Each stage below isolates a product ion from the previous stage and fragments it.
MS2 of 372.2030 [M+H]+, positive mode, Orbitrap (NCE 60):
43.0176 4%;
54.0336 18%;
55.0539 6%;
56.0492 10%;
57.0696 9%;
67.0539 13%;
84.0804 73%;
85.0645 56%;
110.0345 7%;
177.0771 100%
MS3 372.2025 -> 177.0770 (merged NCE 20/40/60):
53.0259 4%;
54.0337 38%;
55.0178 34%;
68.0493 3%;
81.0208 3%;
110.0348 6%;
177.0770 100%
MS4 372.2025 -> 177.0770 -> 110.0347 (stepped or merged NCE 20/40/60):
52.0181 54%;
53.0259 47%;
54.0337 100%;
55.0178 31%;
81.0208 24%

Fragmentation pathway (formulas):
C19H26N5O3+ -(C11H17NO2)-> C8H9N4O+
{"formula": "C19H25N5O3", "smiles": "O=C(C1CCCCO1)N1CCC(COc2ccc3nnc(C4CC4)n3n2)C1", "name": "3-[({3-cyclopropyl-[1,2,4]triazolo[4,3-b]pyridazin-6-yl}oxy)methyl]-1-(oxane-2-carbonyl)pyrrolidine"}
